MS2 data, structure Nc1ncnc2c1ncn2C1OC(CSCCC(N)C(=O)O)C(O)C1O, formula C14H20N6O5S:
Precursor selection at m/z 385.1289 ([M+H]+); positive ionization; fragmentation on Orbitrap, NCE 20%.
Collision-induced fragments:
strong (>30%): 134.0267 136.0614
medium (5-30%): 250.0746
weak (<5%): 88.0212
